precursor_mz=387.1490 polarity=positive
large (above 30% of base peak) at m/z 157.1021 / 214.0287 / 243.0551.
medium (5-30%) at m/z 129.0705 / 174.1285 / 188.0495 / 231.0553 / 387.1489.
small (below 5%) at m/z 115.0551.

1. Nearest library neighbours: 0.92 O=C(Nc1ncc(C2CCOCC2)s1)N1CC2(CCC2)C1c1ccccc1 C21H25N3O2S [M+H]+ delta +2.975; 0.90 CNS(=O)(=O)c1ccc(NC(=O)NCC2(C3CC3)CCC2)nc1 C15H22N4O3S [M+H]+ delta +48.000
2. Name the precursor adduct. [M+H]+
3. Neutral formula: C19H22N4O3S
4. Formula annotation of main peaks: 231.0553 C15H7N2O+; 174.1285 C12H16N+; 157.1021 C12H13+; 129.0705 C10H9+
5. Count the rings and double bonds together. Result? 11
6. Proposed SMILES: CNS(=O)(=O)c1ccc(NC(=O)N2CC3(CCC3)C2c2ccccc2)nc1
7. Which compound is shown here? N-[5-(methylsulfamoyl)pyridin-2-yl]-1-phenyl-2-azaspiro[3.3]heptane-2-carboxamide
8. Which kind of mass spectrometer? Bruker timsTOF Pro 2
9. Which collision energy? 20 eV
10. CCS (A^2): 196.7
